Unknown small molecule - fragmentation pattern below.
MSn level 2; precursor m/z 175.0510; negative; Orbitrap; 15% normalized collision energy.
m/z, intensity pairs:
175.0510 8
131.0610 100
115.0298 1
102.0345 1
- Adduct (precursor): [M-H]-
- Composition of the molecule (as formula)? C9H8N2O2
- Best-matching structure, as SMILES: c1ccc2nn(C)c(C(=O)O)c2c1
